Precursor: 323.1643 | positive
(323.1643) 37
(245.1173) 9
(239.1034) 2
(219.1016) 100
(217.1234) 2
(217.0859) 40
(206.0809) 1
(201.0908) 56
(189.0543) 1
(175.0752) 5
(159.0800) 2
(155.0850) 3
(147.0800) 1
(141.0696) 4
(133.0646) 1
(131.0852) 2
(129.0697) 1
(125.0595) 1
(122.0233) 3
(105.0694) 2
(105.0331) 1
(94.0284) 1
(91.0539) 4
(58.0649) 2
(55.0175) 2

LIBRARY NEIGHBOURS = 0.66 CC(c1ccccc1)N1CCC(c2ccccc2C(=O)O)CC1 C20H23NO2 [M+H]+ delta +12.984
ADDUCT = [M+H]+
FORMULA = C21H22O3
FRAGMENTS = 245.1173 C15H17O3+; 219.1016 C13H15O3+; 217.0859 C13H13O3+; 201.0908 C13H13O2+; 175.0752 C11H11O2+; 141.0696 C11H9+; 91.0539 C7H7+
NEUTRAL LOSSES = C6H6 (benzene) to 245.1173
SMILES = O=C1CCCC2=C1C(CCc1ccccc1)C1=C(CCCC1=O)O2
INSTRUMENT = Orbitrap ID-X
COLLISION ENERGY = NCE 20/30/60 merged
